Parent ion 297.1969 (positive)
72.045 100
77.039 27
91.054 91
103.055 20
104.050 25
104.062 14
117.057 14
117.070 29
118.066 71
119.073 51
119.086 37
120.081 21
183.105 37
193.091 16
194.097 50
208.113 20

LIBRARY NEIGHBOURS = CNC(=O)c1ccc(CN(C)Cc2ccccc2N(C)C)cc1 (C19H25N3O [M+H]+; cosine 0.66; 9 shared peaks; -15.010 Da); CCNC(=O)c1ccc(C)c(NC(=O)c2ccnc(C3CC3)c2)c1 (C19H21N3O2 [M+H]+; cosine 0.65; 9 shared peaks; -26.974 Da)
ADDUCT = [M+H]+
NEUTRAL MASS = 296.1889
FORMULA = C19H24N2O
PRECURSOR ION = C19H25N2O+
FRAGMENTS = 119.086 C9H11+, 119.073 C8H9N+, 118.066 C8H8N+, 117.070 C9H9+, 104.050 C7H6N+, 91.054 C7H7+, 77.039 C6H5+, 72.045 C3H6NO+
RDBE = 9
SMILES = Cc1ccc(CCNc2cc(C(=O)N(C)C)ccc2C)cc1
INSTRUMENT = Bruker timsTOF Pro 2
COLLISION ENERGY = 60 eV
CCS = 168.4
